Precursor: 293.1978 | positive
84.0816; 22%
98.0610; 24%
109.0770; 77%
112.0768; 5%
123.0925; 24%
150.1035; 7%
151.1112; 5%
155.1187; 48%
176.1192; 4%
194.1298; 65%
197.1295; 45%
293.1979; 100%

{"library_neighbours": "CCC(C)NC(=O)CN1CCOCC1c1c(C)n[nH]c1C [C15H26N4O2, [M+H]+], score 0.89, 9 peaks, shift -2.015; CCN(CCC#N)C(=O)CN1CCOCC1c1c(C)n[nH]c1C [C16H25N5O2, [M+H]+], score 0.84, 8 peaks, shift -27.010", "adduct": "[M+H]+", "candidate_formulas": "C12H25FN4O3 (-1.9 ppm), C15H24N4O2 (+2.0 ppm), C14H29ClN2O2 (-4.2 ppm), C10H25ClN8 (+5.0 ppm); 10 CHNOPSFCl formulas within 10 ppm", "formula": "C15H24N4O2", "fragments": "194.1298 C10H16N3O+; 155.1187 C8H15N2O+; 109.0770 C6H9N2+", "smiles": "Cc1n[nH]c(C)c1C1COCCN1CC(=O)N(C)C1CC1", "instrument": "Bruker timsTOF Pro 2", "collision_energy": "stepped 20/40/60 eV", "ccs": "166.4"}
